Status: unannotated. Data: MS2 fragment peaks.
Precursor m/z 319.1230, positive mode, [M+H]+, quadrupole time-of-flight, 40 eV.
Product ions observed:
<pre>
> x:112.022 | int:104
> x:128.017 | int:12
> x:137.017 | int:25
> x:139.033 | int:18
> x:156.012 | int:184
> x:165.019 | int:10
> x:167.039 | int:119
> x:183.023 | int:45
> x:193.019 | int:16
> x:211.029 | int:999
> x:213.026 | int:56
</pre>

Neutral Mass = 318.1150
Precursor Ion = C15H19N4O2S+
Fragments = 167.039 C6H7N4S+
Formula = C15H18N4O2S
Rdbe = 9
Groups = ester; thiazole; alkyne
Smiles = C#CCC(OC(=O)c1sc(-c2nnc[nH]2)nc1C)C(C)(C)C
